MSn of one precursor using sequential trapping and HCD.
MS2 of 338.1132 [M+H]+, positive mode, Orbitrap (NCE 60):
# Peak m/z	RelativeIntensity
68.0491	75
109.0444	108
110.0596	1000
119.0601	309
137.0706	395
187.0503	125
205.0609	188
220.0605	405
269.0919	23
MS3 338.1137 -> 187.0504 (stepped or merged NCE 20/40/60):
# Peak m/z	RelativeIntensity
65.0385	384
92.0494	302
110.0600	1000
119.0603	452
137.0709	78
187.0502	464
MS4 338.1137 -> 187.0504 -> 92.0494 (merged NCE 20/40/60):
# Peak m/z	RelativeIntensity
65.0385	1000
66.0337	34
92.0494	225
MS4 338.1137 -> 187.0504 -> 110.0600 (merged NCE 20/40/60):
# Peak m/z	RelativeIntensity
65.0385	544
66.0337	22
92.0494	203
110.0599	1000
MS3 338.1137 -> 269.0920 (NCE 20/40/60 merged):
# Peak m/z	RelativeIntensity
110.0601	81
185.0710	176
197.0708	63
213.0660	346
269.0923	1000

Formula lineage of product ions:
C18H16N3O4+ -(C8H9NO2)-> C10H7N2O2+ -(C4HNO2)-> C6H6N+
1. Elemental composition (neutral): C18H15N3O4
2. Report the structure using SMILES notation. Cc1ccc2ncc(C(=O)Nc3ccc4c(c3)OCCO4)c(=O)n2c1
